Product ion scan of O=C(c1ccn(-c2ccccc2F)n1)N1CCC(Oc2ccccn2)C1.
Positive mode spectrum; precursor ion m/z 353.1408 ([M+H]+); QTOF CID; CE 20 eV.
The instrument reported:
# > 30 %
189.046 [C10H6FN2O+], 258.104 [C14H13FN3O+], 353.141 [C19H18FN4O2+]
# 5–30 %
148.076
# ≤ 5 %
96.045 [C5H6NO+], 240.093 [C14H11FN3+]
CCS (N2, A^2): 184.2
